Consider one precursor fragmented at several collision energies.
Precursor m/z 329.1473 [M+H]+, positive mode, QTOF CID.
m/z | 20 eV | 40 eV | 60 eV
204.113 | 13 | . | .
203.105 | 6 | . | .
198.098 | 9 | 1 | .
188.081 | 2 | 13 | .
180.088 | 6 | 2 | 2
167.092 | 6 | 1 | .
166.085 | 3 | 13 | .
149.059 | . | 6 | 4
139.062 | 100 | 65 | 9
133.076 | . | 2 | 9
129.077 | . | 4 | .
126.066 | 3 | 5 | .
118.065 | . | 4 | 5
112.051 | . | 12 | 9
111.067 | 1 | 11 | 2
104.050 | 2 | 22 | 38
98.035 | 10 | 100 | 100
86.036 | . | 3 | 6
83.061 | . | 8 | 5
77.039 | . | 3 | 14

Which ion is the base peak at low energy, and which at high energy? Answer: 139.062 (C5H7N4O+) and 98.035 (C3H4N3O+), respectively.
Base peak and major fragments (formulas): 139.062 C5H7N4O+; 112.051 C4H6N3O+; 111.067 C4H7N4+; 98.035 C3H4N3O+; 77.039 C6H5+. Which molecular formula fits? C14H16N8O2. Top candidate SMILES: CC(C(=O)N(C)Cc1n[nH]c(=O)[nH]1)n1nnc(-c2ccccc2)n1. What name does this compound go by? N-methyl-N-[(5-oxo-4,5-dihydro-1H-1,2,4-triazol-3-yl)methyl]-2-(5-phenyl-2H-1,2,3,4-tetrazol-2-yl)propanamide.
